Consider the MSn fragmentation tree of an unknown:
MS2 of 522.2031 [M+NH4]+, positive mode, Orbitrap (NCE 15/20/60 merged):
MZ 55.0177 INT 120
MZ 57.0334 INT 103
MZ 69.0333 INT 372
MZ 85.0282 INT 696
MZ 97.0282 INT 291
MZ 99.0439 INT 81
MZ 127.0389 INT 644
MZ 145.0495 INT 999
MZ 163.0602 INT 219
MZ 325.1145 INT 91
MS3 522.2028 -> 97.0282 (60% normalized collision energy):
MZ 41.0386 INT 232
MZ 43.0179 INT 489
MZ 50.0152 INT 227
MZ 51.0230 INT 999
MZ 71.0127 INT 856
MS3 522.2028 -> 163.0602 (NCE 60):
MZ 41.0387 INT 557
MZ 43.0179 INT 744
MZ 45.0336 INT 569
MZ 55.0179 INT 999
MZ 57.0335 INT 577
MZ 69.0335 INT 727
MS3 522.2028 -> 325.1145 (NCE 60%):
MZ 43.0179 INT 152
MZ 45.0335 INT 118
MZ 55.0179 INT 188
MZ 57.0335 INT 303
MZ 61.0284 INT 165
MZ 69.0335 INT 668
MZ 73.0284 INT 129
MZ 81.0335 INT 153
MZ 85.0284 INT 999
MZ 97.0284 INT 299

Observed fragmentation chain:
C18H36NO16+ -(C13H31NO14)-> C5H5O2+
C18H36NO16+ -(C12H25NO11)-> C6H11O5+
C18H36NO16+ -(C6H15NO6)-> C12H21O10+
- Molecular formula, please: C18H32O16
- Assigned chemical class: Organic oxygen compounds > Organooxygen compounds > Carbohydrates and carbohydrate conjugates
- Tentative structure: OCC1OC(OC2C(O)C(CO)OC2(CO)OC2OC(CO)C(O)C(O)C2O)C(O)C(O)C1O
- What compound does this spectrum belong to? Melezitose
